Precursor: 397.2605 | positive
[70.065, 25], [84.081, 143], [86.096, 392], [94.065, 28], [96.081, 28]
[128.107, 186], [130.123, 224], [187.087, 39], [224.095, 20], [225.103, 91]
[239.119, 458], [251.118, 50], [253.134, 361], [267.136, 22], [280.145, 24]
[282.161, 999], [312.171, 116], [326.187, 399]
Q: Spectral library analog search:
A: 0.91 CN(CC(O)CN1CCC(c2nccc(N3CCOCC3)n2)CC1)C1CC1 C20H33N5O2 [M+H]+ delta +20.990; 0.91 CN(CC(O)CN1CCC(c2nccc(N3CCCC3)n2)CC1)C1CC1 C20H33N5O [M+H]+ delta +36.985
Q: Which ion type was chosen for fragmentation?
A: [M+H]+
Q: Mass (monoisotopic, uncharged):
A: 396.2525
Q: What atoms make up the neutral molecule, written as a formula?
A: C23H32N4O2
Q: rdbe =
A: 10
Q: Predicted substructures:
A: alcohol, methoxy, tertiary amine, benzene ring, piperidine, pyrimidine
Q: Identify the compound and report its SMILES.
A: COc1ccc(-c2ccnc(C3CCN(CC(O)CN(C)C4CC4)CC3)n2)cc1
Q: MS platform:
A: Bruker timsTOF Pro 2
Q: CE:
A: 40 eV
Q: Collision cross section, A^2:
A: 203.7
